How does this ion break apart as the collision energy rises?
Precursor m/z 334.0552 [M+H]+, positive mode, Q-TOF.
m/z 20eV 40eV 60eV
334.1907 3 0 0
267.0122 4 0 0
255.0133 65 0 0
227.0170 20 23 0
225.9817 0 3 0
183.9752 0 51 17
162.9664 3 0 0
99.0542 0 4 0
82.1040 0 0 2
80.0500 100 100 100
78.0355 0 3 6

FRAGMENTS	255.0133 C10H12BrN2O+; 227.0170 C9H12BrN2+; 183.9752 C7H7BrN+; 80.0500 C5H6N+
FORMULA	C15H16BrN3O
SMILES	O=C1NCCN(Cc2cc[nH]c2)C1c1ccccc1Br
